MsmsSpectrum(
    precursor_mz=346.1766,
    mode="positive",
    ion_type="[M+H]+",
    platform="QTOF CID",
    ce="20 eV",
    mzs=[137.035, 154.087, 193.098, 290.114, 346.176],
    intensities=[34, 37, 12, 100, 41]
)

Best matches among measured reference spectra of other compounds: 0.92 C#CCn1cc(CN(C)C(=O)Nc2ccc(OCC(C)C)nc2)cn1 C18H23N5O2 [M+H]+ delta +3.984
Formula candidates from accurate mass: C18H23N3O4 (+1.4 ppm), C13H29FNO6P (-6.7 ppm), C15H27N3O4S (-8.4 ppm); 48 CHNOPSFCl formulas within 10 ppm
Assigned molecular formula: C18H23N3O4
Neutral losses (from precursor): C4H8 (butene) to 290.114
Structure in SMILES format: CC(C)COc1ccc(NC(=O)N2CCOC(c3ccco3)C2)cn1
What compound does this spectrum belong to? 2-(furan-2-yl)-N-[6-(2-methylpropoxy)pyridin-3-yl]morpholine-4-carboxamide
